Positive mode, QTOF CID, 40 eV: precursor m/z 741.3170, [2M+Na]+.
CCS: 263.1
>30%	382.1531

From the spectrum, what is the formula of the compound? C22H21N3O2. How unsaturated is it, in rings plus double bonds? 14.
